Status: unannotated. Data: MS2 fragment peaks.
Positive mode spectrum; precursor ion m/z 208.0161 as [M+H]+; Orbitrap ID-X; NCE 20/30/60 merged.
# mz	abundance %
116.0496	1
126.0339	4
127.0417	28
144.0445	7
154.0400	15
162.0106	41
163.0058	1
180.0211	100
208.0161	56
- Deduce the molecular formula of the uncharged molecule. C10H6ClNO2
- Key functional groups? carboxylic acid; benzene ring; pyridine; aryl chloride
- Give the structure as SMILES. O=C(O)c1nc2ccccc2cc1Cl
